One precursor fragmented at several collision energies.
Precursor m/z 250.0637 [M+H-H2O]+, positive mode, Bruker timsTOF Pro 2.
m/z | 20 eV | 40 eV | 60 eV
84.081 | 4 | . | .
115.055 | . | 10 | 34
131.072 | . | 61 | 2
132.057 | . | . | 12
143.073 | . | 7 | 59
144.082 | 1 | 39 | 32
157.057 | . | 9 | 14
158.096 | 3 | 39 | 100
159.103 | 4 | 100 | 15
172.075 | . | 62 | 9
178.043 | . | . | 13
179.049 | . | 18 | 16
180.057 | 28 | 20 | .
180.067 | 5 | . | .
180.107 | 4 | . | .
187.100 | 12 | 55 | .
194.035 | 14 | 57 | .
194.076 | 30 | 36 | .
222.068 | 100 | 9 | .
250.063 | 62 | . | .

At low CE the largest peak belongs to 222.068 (C12H13ClNO+); by high CE, 158.096 (C11H12N+) is largest.
- What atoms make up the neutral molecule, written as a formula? C13H14ClNO3
- Any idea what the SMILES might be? Cc1ccc(N(C)C(=O)C2CC2C(=O)O)cc1Cl
